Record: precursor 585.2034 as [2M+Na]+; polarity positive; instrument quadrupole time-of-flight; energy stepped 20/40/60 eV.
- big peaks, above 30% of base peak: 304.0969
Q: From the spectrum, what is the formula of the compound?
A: C15H12FN5
